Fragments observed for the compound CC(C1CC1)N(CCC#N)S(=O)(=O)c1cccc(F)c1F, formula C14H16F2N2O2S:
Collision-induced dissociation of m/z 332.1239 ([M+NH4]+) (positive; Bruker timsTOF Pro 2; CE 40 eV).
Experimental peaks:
LARGE (above 30% of base peak): 176.982, 69.070, 113.020. MEDIUM (5-30%): 206.009, 141.026. SMALL (below 5%): 178.979, 137.109, 206.003, 133.008.
